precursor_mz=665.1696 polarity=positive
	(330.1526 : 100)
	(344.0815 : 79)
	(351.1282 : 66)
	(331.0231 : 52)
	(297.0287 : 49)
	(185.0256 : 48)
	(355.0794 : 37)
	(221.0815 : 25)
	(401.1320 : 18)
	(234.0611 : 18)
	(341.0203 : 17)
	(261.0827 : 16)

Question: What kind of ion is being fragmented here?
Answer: [2M+Na]+
Question: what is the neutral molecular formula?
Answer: C12H20ClN3O3S
Question: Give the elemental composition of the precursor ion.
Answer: C24H40Cl2N6NaO6S2+
Question: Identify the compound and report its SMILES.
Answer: CCC1(CO)CCCN(S(=O)(=O)c2c(Cl)cnn2C)C1
Question: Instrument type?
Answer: Bruker timsTOF Pro 2
Question: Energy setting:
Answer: 20/40/60 eV combined
Question: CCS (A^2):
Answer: 233.5
